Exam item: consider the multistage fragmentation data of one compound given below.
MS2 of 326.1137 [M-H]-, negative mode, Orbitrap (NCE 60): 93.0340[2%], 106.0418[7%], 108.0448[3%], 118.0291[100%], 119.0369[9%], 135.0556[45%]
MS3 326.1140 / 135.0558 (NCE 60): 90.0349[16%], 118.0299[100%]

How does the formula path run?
C17H16N3O4-, minus C10H9NO3 gives C7H7N2O-
formula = C17H17N3O4
smiles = Cc1ccc(NC(=O)NN=Cc2ccc(OCC(=O)O)cc2)cc1
